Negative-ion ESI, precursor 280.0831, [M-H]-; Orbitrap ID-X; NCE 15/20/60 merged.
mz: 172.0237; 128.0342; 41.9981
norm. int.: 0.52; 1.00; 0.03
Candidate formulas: C9H11F4N5O (+1.4 ppm), C13H15NO6 (+1.6 ppm), C11H17F2NO3S (+2.3 ppm), C7H16FN7S2 (+4.0 ppm); 11 CHNOPSFCl formulas within 5 ppm. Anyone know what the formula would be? C13H15NO6. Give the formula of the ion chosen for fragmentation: C13H14NO6-. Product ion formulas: 41.9981 CNO-. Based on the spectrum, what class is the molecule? Amino acids, peptides, and analogues. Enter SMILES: O=C(O)CCC(NC(=O)OCc1ccccc1)C(=O)O. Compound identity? N-[(Benzyloxy)carbonyl]glutamic acid.
